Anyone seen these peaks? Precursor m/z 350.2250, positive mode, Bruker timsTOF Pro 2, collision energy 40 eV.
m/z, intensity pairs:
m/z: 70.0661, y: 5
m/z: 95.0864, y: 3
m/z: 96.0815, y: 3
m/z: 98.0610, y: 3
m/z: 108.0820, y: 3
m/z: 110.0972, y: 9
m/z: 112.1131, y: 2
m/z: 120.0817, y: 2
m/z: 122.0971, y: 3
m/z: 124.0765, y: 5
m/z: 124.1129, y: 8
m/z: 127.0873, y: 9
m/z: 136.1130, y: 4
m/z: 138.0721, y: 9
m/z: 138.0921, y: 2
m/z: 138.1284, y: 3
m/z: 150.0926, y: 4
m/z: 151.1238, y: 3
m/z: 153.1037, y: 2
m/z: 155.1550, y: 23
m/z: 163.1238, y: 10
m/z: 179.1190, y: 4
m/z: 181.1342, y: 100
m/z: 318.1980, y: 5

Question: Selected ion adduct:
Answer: [M+H]+
Question: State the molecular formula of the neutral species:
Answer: C19H28FN3O2
Question: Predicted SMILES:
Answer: CN1CCC2C(CCCN2C(=O)NCC(OC)c2ccc(F)cc2)C1
